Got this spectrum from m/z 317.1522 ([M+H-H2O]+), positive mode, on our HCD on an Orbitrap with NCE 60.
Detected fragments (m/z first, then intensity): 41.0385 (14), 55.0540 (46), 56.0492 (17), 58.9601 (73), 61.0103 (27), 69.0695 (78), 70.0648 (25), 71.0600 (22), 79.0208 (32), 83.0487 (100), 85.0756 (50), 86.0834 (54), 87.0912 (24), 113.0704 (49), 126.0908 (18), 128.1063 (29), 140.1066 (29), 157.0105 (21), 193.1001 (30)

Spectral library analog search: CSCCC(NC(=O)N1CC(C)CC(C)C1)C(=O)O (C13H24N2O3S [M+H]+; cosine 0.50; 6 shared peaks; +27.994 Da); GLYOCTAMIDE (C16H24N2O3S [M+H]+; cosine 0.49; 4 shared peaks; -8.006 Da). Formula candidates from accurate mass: C15H19FN6O2 (+0.4 ppm), C14H26N2O5S (-2.3 ppm), C20H21F3O (+3.1 ppm), C20H24F2S (-3.6 ppm), C22H22O3 (-4.2 ppm); 23 CHNOPSFCl formulas within 5 ppm. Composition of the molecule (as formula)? C14H26N2O5S. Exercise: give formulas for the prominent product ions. 86.0834 C4H10N2+, 83.0487 C5H7O+, 69.0695 C5H9+. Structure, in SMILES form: CCCS(=O)(=O)N1CCN(C(=O)CC(C)(C)CC(=O)O)CC1.
